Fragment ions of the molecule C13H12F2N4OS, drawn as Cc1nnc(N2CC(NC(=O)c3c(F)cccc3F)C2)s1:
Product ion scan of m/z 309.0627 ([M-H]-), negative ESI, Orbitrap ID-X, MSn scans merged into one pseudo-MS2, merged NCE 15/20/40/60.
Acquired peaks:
72.001	4	C6-
73.008	67	C6H-
93.015	100	C6H2F-
113.021	46	C6H3F2-
